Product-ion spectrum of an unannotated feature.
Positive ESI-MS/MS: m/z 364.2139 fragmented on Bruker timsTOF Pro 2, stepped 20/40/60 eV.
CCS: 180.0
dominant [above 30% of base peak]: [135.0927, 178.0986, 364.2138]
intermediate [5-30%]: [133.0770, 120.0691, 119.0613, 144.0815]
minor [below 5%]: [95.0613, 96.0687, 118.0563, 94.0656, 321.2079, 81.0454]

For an [M+H]+ ion, the uncharged species has mass 364.2139 - 1.0073 = 363.2066 Da.
Mass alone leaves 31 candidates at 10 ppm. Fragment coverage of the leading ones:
C18H26FN5O2 -1.2 ppm, 99%
C21H25N5O +2.0 ppm, 99%
C19H30N3O2P -2.6 ppm, 99%
C20H30ClN3O -3.1 ppm, 99%
C18H29N5OS -7.3 ppm, 99%
Result: C21H25N5O (+2.0 ppm, RDBE 12). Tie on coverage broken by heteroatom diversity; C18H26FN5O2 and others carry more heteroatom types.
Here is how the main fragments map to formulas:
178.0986 C9H12N3O+, loss of C12H14N2
135.0927 C8H11N2+, loss of C13H15N3O
133.0770 C8H9N2+, loss of C13H17N3O
120.0691 C7H8N2+, loss of C14H18N3O
119.0613 C7H7N2+, loss of C14H19N3O
Fragment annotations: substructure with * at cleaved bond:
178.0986 *C(=O)NC(c1nccn1C)C1CC1
135.0927 *C(c1nccn1C)C1CC1
133.0770 *C(c1nccn1C)C1CC1
120.0691 *C(c1nccn1*)C1CC1
Compound: C1CC1C(NC(=O)N1CCCn2c(cc3ccccc32)C1)c1nccn1C; Formula: C21H25N5O
